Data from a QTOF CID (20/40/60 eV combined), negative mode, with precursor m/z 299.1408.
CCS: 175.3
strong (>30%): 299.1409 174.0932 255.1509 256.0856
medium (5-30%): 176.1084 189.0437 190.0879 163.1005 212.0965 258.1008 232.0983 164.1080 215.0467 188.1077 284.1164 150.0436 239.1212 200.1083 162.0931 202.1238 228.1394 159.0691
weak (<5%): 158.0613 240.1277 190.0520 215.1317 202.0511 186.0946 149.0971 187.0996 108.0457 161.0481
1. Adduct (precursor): [M-H]-
2. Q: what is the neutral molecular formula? C17H20N2O3
3. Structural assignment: Cc1cc(O)c(C(C)C)cc1NC(=O)c1conc1C1CC1
